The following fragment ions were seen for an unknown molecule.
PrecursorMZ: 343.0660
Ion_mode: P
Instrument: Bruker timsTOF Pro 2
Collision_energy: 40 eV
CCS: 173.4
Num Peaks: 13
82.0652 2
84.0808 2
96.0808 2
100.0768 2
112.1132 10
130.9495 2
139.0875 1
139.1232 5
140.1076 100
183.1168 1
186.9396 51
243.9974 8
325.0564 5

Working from [M+H]+: M = 343.0660 - 1.0073 = 342.0587 Da.
Elemental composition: C14H19BrN2O3, +2.4 ppm, RDBE 6.
Fragment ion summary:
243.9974 C9H11BrNO2+, loss of C5H9NO
186.9396 C6H4BrO2+, loss of C8H16N2O
140.1076 C8H14NO+, loss of C6H6BrNO2
139.1232 C8H15N2+, loss of C6H5BrO3
112.1132 C7H14N+, loss of C7H6BrNO3
Parts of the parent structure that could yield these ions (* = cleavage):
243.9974 *C(C)CNC(=O)c1cc(C)c(Br)o1
186.9396 *C(=O)c1cc(C)c(Br)o1
140.1076 *CC(C)N1CCCCC1=O
Here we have 5-bromo-4-methyl-N-[2-(2-oxopiperidin-1-yl)propyl]furan-2-carboxamide, C14H19BrN2O3, whose SMILES is Cc1cc(C(=O)NCC(C)N2CCCCC2=O)oc1Br.
